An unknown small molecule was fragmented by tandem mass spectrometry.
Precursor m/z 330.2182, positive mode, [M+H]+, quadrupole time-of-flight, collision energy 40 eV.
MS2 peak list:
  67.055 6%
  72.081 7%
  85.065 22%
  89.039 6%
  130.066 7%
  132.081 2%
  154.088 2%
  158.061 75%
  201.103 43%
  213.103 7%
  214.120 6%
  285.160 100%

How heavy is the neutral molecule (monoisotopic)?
329.2103
What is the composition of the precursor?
C19H28N3O2+
What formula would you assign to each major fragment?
285.160 C17H21N2O2+, 201.103 C12H13N2O+, 158.061 C10H8NO+
In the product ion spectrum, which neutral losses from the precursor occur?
C2H7N (dimethylamine or ethylamine) to 285.160
Chemical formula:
C19H27N3O2
Identify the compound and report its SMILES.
CN(C)CCN(CC1CCCO1)C(=O)c1cc2ccccc2n1C
